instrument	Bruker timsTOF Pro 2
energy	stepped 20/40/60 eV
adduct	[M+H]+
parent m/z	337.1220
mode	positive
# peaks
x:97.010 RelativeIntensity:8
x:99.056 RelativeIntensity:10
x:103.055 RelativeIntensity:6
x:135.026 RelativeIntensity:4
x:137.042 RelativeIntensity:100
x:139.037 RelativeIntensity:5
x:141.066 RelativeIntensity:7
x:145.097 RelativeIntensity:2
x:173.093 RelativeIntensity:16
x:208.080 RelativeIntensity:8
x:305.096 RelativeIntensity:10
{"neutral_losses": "CH4O (methanol) to 305.096", "formula": "C16H20N2O4S", "rdbe": "8", "groups": "ester; amide; lactam; methoxy; piperazine; thiophene", "smiles": "COC(=O)CC1C(=O)NCCN1C(=O)C1CCCc2sccc21"}
